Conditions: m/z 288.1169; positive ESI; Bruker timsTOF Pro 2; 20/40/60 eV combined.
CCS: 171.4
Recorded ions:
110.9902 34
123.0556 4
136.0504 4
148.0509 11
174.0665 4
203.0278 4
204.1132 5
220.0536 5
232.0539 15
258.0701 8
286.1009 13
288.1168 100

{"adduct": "[M+H]+", "formula": "C15H17N3OS", "smiles": "O=C(Nc1ccc(N2CCCCC2)nc1)c1cccs1"}
